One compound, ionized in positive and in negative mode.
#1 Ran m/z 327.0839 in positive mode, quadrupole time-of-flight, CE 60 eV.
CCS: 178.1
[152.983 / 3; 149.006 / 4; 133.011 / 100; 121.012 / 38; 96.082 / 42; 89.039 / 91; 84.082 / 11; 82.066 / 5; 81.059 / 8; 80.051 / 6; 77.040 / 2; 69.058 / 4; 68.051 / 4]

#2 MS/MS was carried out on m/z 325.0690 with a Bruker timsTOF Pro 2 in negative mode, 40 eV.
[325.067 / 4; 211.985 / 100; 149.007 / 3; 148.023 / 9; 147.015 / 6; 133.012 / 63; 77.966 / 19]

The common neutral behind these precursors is 326.0766 from 327.0839 as [M+H]+; 326.0763 from 325.0690 as [M-H]-.
1. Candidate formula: C14H18N2O3S2
2. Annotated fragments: from the [M-H]- precursor, 211.985 C8H6NO2S2-; 133.012 C8H5S-; 77.966 NO2S-
3. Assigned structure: CN1CCC(O)(CNS(=O)(=O)c2cc3ccccc3s2)C1
